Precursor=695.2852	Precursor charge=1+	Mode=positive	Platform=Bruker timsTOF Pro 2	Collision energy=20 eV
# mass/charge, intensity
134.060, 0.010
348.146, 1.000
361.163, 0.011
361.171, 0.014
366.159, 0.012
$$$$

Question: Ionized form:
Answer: [2M+H]+
Question: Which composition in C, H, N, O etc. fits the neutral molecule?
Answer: C19H17N5O2
Question: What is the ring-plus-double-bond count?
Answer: 14
Question: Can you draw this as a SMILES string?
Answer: Cc1cnc(-c2nc(-c3cccc(-n4c(C)c[nH]c4=O)c3)no2)c(C)c1
